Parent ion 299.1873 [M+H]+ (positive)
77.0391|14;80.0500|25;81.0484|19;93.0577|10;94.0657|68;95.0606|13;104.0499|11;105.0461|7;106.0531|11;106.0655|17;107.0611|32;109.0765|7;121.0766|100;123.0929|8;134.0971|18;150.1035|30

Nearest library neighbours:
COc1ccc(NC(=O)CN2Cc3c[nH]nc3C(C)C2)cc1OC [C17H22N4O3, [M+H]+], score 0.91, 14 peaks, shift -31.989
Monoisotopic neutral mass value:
298.1794
Deduce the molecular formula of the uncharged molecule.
C17H22N4O
Output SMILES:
CCN(C(=O)CN1Cc2c[nH]nc2C(C)C1)c1ccccc1
Which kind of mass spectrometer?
Bruker timsTOF Pro 2
Which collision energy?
60 eV
CCS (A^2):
175.1
